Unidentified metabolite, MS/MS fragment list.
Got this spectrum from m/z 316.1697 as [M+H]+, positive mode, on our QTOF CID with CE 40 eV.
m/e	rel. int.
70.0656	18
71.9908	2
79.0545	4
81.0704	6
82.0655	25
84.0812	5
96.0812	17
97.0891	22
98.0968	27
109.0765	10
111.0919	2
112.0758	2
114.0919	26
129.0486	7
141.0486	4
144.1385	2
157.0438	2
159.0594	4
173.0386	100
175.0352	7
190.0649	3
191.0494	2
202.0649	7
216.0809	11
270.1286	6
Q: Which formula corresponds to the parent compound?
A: C14H25N3O3S
Q: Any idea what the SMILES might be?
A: c1(S(=O)(=O)N2CCCC(COCC)C2)c[nH]c(C(C)C)n1
